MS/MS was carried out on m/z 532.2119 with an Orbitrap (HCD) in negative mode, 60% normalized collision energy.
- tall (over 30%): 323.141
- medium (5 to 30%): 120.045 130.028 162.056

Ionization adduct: [M+HCOO]-
Which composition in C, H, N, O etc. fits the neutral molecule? C26H26FN7O2
Assign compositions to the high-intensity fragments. 162.056 C9H8NO2-; 120.045 C7H6NO-
Can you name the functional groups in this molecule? amide, tertiary amine, aniline nitrogen, benzene ring, piperazine, pyrimidine, aryl fluoride
Molecular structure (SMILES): C=CC(=O)Nc1cccc(Oc2nc(Nc3ccc(N4CCN(C)CC4)c(F)c3)nc3[nH]ccc23)c1
Name: Avitinib
